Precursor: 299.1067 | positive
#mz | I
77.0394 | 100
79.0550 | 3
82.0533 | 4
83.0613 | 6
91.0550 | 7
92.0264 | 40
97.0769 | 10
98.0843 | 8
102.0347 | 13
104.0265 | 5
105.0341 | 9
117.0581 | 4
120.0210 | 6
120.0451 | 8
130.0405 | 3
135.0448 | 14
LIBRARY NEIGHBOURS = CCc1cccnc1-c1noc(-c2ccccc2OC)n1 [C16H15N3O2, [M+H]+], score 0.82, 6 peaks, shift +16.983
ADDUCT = [M+H]+
NEUTRAL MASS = 298.0987
CANDIDATE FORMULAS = C13H18N2O4S (+2.3 ppm), C16H17F3S (-3.0 ppm), C12H23ClO4S (-3.8 ppm), C12H21Cl2FN2O (-7.0 ppm), C13H19ClN4S (-8.3 ppm); 44 CHNOPSFCl formulas within 10 ppm
FORMULA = C13H18N2O4S
PRECURSOR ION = C13H19N2O4S+
FRAGMENTS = 135.0448 C8H7O2+; 105.0341 C7H5O+; 97.0769 C5H9N2+; 92.0264 C6H4O+; 77.0394 C6H5+
RDBE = 6
SMILES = COC(=O)c1ccccc1S(=O)(=O)N1CCN(C)CC1
INSTRUMENT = Bruker timsTOF Pro 2
COLLISION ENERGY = 60 eV
CCS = 160.3
